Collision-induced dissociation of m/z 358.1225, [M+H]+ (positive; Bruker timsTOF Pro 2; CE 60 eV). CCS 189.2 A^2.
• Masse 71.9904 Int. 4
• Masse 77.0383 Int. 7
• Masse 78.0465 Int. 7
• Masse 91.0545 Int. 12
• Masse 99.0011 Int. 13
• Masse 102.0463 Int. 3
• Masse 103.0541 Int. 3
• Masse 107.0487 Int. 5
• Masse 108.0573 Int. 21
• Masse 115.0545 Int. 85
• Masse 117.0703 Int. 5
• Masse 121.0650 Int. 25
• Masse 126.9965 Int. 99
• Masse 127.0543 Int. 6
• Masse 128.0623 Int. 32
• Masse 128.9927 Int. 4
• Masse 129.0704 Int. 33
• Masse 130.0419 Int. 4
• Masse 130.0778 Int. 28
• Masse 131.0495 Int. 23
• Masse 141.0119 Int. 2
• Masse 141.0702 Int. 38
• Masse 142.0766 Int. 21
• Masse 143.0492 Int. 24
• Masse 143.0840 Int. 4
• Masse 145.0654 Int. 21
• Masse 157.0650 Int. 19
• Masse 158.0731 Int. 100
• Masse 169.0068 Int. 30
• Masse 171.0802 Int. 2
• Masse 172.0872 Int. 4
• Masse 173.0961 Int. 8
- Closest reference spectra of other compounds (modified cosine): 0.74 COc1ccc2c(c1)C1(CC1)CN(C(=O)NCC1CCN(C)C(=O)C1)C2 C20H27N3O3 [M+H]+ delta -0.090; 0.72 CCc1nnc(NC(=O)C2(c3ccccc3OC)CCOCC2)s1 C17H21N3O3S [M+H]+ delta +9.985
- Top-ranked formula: C18H19N3O3S
- Structure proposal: COc1ccc(C2=CCN(C(=O)c3csc(NC(C)=O)n3)CC2)cc1
